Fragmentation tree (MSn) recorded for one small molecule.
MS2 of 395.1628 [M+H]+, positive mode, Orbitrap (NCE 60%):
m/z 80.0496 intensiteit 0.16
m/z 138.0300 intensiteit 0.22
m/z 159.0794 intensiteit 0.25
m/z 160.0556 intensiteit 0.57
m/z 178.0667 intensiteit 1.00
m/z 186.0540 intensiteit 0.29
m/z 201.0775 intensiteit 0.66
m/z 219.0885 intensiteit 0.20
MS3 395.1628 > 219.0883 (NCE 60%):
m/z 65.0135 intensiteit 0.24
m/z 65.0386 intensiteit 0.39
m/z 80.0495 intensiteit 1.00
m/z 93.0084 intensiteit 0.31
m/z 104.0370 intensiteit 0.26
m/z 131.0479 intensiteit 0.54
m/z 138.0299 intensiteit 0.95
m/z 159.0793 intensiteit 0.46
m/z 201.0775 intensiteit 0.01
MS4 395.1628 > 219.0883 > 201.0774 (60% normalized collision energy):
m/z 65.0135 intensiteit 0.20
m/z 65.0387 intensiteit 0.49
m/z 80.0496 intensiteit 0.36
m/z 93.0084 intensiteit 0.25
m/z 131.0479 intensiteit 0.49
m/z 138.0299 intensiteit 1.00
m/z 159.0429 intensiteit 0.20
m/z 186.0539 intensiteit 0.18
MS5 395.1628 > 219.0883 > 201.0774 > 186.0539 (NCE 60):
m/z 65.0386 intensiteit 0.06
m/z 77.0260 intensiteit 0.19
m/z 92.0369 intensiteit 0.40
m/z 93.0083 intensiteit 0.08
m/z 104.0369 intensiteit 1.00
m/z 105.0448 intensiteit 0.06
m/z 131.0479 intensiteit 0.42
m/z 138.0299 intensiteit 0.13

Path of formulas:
C20H20FN6O2+ -(C10H9FN2)-> C10H11N4O2+ -(H2O)-> C10H9N4O+ -(CH3)-> C9H6N4O+
1. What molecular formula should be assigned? C20H19FN6O2
2. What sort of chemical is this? Haloquinolines
3. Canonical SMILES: O=C(NO)c1cnc(N2CC3C(C2)C3NCc2ccc3cc(F)ccc3n2)nc1
4. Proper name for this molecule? Nanatinostat
